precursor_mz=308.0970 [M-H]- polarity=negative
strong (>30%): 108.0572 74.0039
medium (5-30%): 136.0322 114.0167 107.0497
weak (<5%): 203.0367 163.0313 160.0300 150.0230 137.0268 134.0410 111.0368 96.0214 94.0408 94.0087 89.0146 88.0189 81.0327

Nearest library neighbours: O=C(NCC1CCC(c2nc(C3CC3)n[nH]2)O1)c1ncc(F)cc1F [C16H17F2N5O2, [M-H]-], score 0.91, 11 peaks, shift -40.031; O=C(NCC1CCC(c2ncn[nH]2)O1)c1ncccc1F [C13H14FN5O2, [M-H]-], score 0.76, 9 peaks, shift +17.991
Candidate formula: C13H13F2N5O2
Note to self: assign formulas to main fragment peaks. 163.0313 C8H4FN2O-; 114.0167 C5H2F2N-; 108.0572 C5H6N3-; 94.0408 C4H4N3-; 74.0039 C5N-
double_bond_equivalents: 9
List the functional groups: amide, pyridine, aryl fluoride
What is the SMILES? [nH]1ncnc1C1CCC(CNC(=O)c2ncc(F)cc2F)O1
Instrument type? Bruker timsTOF Pro 2
Energy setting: 60 eV
Collision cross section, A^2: 163.2
